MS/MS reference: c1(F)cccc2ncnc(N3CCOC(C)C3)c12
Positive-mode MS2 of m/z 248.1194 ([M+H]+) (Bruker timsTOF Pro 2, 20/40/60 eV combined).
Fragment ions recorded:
strong (>30%): 163.067 248.120
medium (5-30%): 95.029 126.034 135.048 146.040 147.037 149.051 170.072 177.083 190.078
weak (<5%): 109.045 122.040 136.050 150.064 162.059
CCS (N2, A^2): 150.4
